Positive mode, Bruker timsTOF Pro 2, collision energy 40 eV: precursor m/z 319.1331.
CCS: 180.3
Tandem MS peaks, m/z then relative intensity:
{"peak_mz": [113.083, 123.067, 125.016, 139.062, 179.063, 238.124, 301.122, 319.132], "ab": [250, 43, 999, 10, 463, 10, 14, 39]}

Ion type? [M+H]+
Neutral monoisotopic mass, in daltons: 318.1247
Q: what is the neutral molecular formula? C16H19ClN4O
Which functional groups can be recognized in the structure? amide; benzene ring; aryl chloride
Elucidated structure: Cc1nc(NC(=O)C2(c3ccc(Cl)cc3)CCCC2)nn1C
